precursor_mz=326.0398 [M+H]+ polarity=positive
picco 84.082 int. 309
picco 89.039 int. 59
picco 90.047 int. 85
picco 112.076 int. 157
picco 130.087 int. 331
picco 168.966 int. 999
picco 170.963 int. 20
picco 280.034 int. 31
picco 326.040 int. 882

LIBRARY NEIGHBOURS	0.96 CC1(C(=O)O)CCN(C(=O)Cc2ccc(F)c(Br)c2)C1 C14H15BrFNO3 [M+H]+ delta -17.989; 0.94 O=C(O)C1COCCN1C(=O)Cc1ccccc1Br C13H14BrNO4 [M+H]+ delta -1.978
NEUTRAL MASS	325.0314
FORMULA	C14H16BrNO3
FRAGMENTS	168.966 C7H6Br+; 130.087 C6H12NO2+; 84.082 C5H10N+
GROUPS	carboxylic acid, amide, benzene ring, pyrrolidine, aryl bromide
SMILES	CC1(C(=O)O)CCN(C(=O)Cc2ccccc2Br)C1
INSTRUMENT	Bruker timsTOF Pro 2
COLLISION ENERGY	20/40/60 eV combined
CCS	161.2
